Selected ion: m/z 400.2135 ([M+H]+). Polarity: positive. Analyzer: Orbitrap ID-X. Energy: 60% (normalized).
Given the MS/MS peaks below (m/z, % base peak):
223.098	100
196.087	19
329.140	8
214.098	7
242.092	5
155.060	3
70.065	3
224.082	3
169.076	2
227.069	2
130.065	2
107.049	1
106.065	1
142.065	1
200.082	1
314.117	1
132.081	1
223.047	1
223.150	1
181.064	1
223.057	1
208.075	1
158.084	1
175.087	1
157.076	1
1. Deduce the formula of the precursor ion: C24H26N5O+
2. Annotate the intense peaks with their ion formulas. 329.140 C20H17N4O+, 223.098 C13H11N4+
3. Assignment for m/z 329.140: C20H17N4O+
4. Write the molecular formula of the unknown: C24H25N5O
5. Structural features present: tertiary amine; benzene ring; pyrrolidine; pyrazole; pyrimidine
6. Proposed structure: Cc1ccc(-n2ncc3c(=O)n(-c4ccc(CN5CCCC5)cc4)c(C)nc32)cc1
